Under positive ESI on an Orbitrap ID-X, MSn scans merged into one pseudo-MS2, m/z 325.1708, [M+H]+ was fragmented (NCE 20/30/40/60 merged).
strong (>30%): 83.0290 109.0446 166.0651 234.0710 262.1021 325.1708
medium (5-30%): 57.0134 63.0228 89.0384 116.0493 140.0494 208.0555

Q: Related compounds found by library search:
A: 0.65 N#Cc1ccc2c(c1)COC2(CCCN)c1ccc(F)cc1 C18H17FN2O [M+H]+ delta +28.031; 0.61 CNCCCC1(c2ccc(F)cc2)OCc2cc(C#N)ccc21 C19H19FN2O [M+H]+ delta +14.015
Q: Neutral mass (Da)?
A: 324.1638
Q: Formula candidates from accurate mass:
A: C20H21FN2O (-0.8 ppm), C22H25Cl (-2.9 ppm), C16H30Cl2O2 (+3.8 ppm); 17 CHNOPSFCl formulas within 5 ppm
Q: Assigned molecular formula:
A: C20H21FN2O
Q: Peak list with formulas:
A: 262.1021 C18H13FN+; 234.0710 C16H9FN+; 208.0555 C14H7FN+; 166.0651 C12H8N+; 140.0494 C10H6N+; 116.0493 C8H6N+; 109.0446 C7H6F+; 89.0384 C7H5+
Q: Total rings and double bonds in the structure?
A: 11
Q: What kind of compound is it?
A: Benzenoids > Benzene and substituted derivatives > Phenylbutylamines
Q: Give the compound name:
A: Escitalopram
Q: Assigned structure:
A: CN(C)CCCC1(c2ccc(F)cc2)OCc2cc(C#N)ccc21
